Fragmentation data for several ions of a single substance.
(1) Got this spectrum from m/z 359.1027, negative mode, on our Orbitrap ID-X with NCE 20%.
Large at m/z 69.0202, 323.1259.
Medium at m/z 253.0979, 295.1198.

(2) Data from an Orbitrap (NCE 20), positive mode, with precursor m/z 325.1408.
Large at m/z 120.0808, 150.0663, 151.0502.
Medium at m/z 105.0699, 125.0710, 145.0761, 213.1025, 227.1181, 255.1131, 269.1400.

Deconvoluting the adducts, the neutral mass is 324.1333 from 359.1027 as [M+Cl]-, 324.1335 from 325.1408 as [M+H]+.
{"formula": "C16H16N6O2", "fragments": "from the [M+Cl]- precursor, 323.1259 C16H15N6O2-; 253.0979 C15H13N2O2-; 69.0202 CHN4-", "smiles": "COc1ncccc1NC(=O)C(Cc1ccccc1)n1cnnn1"}
